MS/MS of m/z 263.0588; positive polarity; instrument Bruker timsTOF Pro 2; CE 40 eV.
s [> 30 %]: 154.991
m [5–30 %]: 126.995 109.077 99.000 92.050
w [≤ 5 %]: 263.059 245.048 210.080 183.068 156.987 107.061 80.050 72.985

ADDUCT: [M+H]+
NEUTRAL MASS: 262.0509
PRECURSOR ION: C13H12ClN2O2+
FRAGMENTS: 154.991 C7H4ClO2+; 126.995 C6H4ClO+; 109.077 C6H9N2+; 99.000 C5H4Cl+; 92.050 C6H6N+
FORMULA: C13H11ClN2O2
RDBE: 9
GROUPS: amide; phenol; benzene ring; pyridine; aryl chloride
SMILES: O=C(NCc1cccnc1)c1ccc(O)c(Cl)c1
